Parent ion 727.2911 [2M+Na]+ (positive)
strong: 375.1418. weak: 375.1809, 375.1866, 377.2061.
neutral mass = 352.1511
formula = C17H19F3N4O
instrument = Bruker timsTOF Pro 2
collision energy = 40 eV
ccs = 284.3
